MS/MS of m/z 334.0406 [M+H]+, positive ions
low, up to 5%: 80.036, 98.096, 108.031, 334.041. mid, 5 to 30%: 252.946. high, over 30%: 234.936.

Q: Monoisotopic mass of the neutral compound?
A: 333.0338
Q: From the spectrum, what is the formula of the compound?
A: C11H16IN3O
Q: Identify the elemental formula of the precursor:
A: C11H17IN3O+
Q: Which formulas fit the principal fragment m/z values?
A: 234.936 C5H4IN2O+
Q: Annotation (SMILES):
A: CC1CCCN(C(=O)c2nn(C)cc2I)C1
Q: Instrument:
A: Orbitrap ID-X
Q: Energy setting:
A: NCE 45%
